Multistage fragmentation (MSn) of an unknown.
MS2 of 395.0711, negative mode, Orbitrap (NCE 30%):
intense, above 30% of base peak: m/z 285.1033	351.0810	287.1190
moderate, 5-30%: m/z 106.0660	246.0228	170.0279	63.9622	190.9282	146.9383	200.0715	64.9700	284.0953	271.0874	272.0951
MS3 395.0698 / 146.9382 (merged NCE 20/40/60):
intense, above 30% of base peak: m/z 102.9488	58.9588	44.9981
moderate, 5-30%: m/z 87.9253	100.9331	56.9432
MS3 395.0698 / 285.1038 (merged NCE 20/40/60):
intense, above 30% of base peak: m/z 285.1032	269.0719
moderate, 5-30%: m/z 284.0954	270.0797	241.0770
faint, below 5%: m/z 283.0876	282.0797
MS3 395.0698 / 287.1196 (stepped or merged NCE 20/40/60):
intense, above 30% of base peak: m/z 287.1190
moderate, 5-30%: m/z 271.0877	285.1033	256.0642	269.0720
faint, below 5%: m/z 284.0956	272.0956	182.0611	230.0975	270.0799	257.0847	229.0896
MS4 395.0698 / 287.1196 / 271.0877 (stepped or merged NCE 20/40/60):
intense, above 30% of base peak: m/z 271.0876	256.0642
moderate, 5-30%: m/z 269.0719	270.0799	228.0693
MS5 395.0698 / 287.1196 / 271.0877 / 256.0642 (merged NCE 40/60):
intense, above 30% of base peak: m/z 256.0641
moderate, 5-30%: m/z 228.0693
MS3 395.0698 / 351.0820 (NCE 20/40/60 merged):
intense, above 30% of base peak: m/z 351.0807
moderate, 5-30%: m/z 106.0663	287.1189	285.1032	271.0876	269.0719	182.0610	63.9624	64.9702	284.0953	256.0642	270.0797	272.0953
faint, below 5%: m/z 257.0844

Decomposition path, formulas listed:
C20H15N2O5S-, minus CO2 gives C19H15N2O3S-
adduct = [M-H]-
formula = C20H16N2O5S
smiles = CN1C(=O)c2cccc3c(S(=O)(=O)N(C)c4ccccc4C(=O)O)ccc1c23
name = 2-{methyl[(1-methyl-2-oxo-1,2-dihydrobenzo[cd]indol-6-yl)sulfonyl]amino}benzoic acid
